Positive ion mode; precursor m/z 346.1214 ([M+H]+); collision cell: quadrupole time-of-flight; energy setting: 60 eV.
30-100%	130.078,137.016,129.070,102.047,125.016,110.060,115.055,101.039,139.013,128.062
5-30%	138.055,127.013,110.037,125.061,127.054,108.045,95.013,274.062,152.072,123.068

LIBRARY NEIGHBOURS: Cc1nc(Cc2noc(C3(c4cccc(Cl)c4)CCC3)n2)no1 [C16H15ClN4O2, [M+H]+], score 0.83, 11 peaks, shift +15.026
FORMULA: C19H20ClNO3
PRECURSOR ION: C19H21ClNO3+
DIAGNOSTIC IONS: 125.016 = chlorobenzyl
SMILES: COc1ccc(NC(=O)C2(c3cccc(Cl)c3)CCC2)cc1OC
